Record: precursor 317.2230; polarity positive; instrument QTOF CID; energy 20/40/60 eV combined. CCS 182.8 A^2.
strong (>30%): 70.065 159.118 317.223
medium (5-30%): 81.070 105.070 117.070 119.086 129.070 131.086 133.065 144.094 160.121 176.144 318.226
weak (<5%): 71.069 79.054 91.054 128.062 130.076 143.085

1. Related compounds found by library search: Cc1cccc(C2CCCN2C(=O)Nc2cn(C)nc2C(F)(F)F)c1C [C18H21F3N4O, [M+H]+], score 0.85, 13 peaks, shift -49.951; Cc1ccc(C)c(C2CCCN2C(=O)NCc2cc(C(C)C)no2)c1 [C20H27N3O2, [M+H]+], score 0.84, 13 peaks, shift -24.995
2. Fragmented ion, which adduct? [M+H]+
3. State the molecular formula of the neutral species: C19H28N2O2
4. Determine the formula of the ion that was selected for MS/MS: C19H29N2O2+
5. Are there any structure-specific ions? 91.054 = benzyl/tropylium; 70.065 = pyrrolinium (proline/pyrrolidine immonium)
6. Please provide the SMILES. Cc1cccc(C2CCCN2C(=O)NC2CCC(O)CC2)c1C
